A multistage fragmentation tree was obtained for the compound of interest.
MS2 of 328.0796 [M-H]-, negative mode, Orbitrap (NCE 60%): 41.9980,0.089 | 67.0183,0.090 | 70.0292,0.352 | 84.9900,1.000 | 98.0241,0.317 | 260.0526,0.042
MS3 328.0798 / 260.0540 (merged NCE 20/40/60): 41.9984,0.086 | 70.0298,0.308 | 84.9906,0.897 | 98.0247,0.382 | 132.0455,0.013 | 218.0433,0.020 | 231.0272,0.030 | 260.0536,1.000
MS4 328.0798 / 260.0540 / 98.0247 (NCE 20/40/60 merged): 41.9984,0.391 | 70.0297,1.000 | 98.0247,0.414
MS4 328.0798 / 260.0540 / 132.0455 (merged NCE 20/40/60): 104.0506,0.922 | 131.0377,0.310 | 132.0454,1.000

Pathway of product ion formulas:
C15H13F3NO4-, minus C4H4O gives C11H9F3NO3-, minus C7H5F3O gives C4H4NO2-
C15H13F3NO4-, minus C4H4O gives C11H9F3NO3-, minus C3H3F3O2 gives C8H6NO-
1. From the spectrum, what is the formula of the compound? C15H14F3NO4
2. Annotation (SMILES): CC(O)(CNC(=O)c1ccc(OC(F)(F)F)cc1)c1ccco1
